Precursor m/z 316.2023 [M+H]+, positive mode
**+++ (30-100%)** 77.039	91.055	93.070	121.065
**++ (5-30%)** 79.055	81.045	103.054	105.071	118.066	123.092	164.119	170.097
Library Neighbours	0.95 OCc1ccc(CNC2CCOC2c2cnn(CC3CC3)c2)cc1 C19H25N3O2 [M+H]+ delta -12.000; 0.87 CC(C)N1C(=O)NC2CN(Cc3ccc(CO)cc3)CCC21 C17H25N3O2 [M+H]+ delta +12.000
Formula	C18H25N3O2
Fragments	170.097 C12H12N+, 123.092 C7H11N2+, 121.065 C8H9O+, 118.066 C8H8N+, 105.071 C8H9+, 93.070 C7H9+, 91.055 C7H7+, 77.039 C6H5+
Groups	alcohol; secondary amine; benzene ring; pyrazole
Smiles	CC(C)n1cc(C2OCCC2NCc2ccc(CO)cc2)cn1
Instrument	Bruker timsTOF Pro 2
Collision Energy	40 eV
Ccs	186.7
